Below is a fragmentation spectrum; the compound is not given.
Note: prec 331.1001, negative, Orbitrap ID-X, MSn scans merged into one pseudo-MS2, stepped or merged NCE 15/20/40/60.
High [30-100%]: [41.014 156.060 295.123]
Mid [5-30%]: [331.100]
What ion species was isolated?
[M+Cl]-
Molecule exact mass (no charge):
296.1307
Ion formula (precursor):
C13H20ClN4O2S-
Annotate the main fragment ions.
295.123 C13H19N4O2S-; 156.060 C6H10N3S-; 41.014 CHN2-
Fragment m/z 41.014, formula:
CHN2-
Identify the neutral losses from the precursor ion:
ClH (hydrogen chloride) to 295.123
Composition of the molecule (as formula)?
C13H20N4O2S
Rings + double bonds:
6
Which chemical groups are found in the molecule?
alcohol; urea
Assigned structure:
c1(NC(=O)NC2C=CC(CO)C2)nc(C(C)(C)C)ns1
